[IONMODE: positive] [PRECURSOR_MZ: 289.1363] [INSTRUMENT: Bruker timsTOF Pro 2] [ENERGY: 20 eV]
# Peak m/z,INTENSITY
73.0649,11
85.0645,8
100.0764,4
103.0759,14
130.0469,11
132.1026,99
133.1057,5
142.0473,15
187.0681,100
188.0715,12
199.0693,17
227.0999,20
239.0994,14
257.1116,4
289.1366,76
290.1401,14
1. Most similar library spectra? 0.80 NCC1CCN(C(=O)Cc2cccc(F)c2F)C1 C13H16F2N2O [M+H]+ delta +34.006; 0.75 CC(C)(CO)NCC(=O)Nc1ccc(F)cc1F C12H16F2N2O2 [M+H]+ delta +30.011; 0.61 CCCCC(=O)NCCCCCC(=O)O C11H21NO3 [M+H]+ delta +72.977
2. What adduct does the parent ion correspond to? [M+H]+
3. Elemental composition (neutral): C13H18F2N2O3
4. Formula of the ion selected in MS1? C13H19F2N2O3+
5. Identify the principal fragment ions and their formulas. 227.0999 C11H13F2N2O+; 199.0693 C9H9F2N2O+; 187.0681 C8H9F2N2O+; 142.0473 C7H6F2N+; 132.1026 C6H14NO2+
6. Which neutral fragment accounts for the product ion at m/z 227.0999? C2H6O2
7. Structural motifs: amide, alcohol, methoxy, secondary amine, benzene ring, aryl fluoride
8. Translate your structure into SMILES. COCC(C)(CO)NCC(=O)Nc1ccc(F)cc1F
